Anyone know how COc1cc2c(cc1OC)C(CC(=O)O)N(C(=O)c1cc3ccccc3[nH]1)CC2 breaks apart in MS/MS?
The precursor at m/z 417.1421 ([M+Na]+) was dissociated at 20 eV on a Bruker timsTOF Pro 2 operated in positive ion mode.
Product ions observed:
over 30%: 373.152, 417.142
5 to 30%: 192.105, 214.083, 214.087, 221.043
CCS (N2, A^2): 212.4
